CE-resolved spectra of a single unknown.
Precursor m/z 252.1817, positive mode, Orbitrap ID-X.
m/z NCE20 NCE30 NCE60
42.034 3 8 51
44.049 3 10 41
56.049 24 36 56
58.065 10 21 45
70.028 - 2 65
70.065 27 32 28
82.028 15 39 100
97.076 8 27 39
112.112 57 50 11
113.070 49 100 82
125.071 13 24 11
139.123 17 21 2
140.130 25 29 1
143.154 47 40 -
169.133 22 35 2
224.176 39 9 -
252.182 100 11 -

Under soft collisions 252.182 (C12H22N5O+) leads; under hard collisions 82.028 (C4H4NO+) leads.
Adduct: [M+H]+
Formula: C12H21N5O
Smiles: CC(C)C1CN(C)CCN1C(=O)c1cnnn1C
